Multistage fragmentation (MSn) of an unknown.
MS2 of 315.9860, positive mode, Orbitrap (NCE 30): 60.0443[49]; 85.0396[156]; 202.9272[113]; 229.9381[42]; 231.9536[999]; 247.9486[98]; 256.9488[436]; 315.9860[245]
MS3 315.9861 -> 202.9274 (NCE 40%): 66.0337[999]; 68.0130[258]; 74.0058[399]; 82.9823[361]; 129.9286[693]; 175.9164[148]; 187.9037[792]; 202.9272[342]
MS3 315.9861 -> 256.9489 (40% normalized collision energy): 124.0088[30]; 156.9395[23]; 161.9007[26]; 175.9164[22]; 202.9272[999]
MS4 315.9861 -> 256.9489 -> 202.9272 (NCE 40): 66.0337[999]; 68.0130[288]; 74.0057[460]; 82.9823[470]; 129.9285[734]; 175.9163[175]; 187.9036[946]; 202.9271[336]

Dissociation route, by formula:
C9H11BrN5OS+ -(C4H7N3O)-> C5H4BrN2S+
Give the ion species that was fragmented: [M+H]+. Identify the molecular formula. C9H10BrN5OS. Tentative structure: CSc1ncc(Br)c(NCc2nnc(C)o2)n1.
